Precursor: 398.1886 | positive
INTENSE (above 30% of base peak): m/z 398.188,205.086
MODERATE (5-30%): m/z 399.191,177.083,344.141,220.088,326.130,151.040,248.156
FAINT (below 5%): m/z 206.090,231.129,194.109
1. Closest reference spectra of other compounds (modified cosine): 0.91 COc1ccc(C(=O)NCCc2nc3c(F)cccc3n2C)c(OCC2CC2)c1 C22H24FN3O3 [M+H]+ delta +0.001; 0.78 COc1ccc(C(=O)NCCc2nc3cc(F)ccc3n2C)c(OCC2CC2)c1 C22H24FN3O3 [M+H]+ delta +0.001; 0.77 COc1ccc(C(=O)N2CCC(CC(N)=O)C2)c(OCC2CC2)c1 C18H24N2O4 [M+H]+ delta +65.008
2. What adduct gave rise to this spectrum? [M+H]+
3. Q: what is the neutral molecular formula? C22H24FN3O3
4. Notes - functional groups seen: amide; methoxy; benzene ring; imidazole; aryl fluoride
5. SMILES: COc1ccc(C(=O)NCCc2nc3ccc(F)cc3n2C)c(OCC2CC2)c1
6. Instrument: Bruker timsTOF Pro 2
7. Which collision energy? 20 eV
8. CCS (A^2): 200.6
